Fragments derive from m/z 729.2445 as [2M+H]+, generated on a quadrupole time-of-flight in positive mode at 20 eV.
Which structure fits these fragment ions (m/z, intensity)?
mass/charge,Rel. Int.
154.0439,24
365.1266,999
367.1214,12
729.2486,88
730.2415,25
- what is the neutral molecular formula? C18H21ClN2O4
- Fragment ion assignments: 365.1266 C18H22ClN2O4+
